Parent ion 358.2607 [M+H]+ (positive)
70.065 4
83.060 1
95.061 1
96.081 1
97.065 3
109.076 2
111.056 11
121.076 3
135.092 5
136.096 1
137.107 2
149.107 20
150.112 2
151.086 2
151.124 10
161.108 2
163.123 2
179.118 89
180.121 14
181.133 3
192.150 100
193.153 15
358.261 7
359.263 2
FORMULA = C20H31N5O
FRAGMENTS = 192.150 C11H18N3+; 179.118 C10H15N2O+; 151.124 C9H15N2+; 149.107 C9H13N2+; 111.056 C5H7N2O+
SMILES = n1ccn(C)c1C1OCCCC1CN1CCC(c2ccnn2CC)CC1
NAME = 4-(1-ethyl-1H-pyrazol-5-yl)-1-{[(2R,3S)-2-(1-methyl-1H-imidazol-2-yl)oxan-3-yl]methyl}piperidine
INSTRUMENT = Bruker timsTOF Pro 2
COLLISION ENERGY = 40 eV
CCS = 190.5
